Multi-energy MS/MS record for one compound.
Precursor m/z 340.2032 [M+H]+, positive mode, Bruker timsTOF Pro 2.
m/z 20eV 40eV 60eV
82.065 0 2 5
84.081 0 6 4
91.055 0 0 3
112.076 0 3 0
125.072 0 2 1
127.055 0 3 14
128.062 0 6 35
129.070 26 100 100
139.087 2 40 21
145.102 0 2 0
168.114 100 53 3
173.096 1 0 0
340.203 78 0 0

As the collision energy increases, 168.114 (C8H14N3O+) gives way to 129.070 (C10H9+) as the dominant ion.
1. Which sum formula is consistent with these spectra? C20H25N3O2
2. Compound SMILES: n1oc(C2CCCN(C(=O)CC3CCc4ccccc4C3)C2)nc1C
3. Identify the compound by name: 1-[3-(3-methyl-1,2,4-oxadiazol-5-yl)piperidin-1-yl]-2-(1,2,3,4-tetrahydronaphthalen-2-yl)ethan-1-one
